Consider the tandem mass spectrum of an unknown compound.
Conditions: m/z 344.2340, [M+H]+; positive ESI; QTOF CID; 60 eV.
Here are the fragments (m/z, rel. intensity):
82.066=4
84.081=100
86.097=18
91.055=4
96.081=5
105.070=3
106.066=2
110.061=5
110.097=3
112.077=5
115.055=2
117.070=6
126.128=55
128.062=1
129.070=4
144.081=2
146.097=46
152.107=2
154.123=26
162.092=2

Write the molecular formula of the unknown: C20H29N3O2
What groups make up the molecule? amide, urea, benzene ring, piperidine
Compound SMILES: Cc1ccc(C(=O)NC2CCN(C(=O)NC3CCCCC3)CC2)cc1
